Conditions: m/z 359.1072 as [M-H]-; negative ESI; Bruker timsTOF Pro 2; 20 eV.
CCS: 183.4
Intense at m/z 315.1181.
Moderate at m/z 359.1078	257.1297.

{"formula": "C18H20N2O4S", "fragments": "315.1181 C17H19N2O2S-", "smiles": "O=C(O)c1csc(-c2cccc(CNC(=O)C3(O)CCCCC3)c2)n1", "name": "2-(3-{[(1-hydroxycyclohexyl)formamido]methyl}phenyl)-1,3-thiazole-4-carboxylic acid"}
